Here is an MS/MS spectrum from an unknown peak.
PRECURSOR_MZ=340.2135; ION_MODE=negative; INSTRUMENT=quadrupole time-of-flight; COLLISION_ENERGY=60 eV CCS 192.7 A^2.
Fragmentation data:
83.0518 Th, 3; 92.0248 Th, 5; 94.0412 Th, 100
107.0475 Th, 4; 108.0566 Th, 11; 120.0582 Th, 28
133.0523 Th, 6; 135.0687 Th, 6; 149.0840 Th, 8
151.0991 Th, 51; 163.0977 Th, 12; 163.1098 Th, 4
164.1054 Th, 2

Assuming [M-H]-, subtracting the adduct gives 340.2135 + 1.0073 = 341.2208 Da for the neutral.
19 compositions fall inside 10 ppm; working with C19H27N5O (-2.3 ppm; RDBE 9).
Peak-by-peak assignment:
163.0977 C8H11N4-, loss of C11H15NO
151.0991 C7H11N4-, loss of C12H15NO
149.0840 C7H9N4-, loss of C12H17NO
135.0687 C6H7N4-, loss of C13H19NO
120.0582 C6H6N3-, loss of C13H20N2O
108.0566 C5H6N3-, loss of C14H20N2O
94.0412 C4H4N3-, loss of C15H22N2O
Here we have N-benzyl-N-(propan-2-yl)-2-[4-(4H-1,2,4-triazol-3-yl)piperidin-1-yl]acetamide, C19H27N5O, whose SMILES is CC(C)N(Cc1ccccc1)C(=O)CN1CCC(c2nnc[nH]2)CC1.
